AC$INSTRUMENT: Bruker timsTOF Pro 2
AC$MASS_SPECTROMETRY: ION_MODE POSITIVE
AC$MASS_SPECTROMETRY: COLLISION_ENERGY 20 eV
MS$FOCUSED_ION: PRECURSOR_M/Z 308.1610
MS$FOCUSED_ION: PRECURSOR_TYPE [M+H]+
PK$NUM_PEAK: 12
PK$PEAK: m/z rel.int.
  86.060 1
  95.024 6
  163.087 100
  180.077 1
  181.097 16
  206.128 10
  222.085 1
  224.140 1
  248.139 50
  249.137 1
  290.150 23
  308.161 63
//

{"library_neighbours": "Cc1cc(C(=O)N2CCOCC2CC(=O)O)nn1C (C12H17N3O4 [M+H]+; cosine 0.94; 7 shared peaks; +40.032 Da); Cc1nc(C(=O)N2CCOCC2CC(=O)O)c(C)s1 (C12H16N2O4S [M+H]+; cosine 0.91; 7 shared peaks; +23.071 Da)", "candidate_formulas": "C15H21N3O4 (+1.7 ppm), C12H22FN3O5 (-2.0 ppm), C13H23F2N3OS (+2.4 ppm), C14H24F2NO2P (+8.0 ppm); 21 CHNOPSFCl formulas within 10 ppm", "formula": "C15H21N3O4", "fragments": "290.150 C15H20N3O3+, 248.139 C13H18N3O2+, 206.128 C11H16N3O+, 163.087 C9H11N2O+, 95.024 C4H3N2O+", "groups": "carboxylic acid; amide; morpholine; pyrazole", "smiles": "O=C(O)CC1COCCN1C(=O)c1ccn(C2CCCC2)n1"}
